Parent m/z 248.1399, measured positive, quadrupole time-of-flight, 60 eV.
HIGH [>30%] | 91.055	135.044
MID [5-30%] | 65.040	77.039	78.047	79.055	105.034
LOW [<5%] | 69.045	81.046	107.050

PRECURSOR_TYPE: [M+H]+
PRECURSOR_FORMULA: C13H18N3O2+
The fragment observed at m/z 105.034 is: C7H5O+
Which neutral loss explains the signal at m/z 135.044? C5H11N3
Any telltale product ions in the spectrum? 91.055 = benzyl/tropylium, 77.039 = phenyl
MolecularFormula: C13H17N3O2
What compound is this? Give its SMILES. COc1cccc(CNCc2ncc[nH]2)c1OC
